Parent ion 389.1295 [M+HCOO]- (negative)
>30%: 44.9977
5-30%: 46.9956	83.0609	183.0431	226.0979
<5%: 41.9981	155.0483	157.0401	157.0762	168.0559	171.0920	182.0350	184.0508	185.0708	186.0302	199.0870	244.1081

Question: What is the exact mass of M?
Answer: 344.1307
Question: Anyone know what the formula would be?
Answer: C17H20N4O2S
Question: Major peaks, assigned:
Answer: 226.0979 C13H12N3O-; 184.0508 C10H6N3O-; 46.9956 CH3S-
Question: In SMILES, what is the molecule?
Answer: S(C)CCNC(=O)c1cc(-c2ccco2)nc2c1cnn2C(C)C
Question: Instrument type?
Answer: Orbitrap ID-X
Question: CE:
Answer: NCE 60%
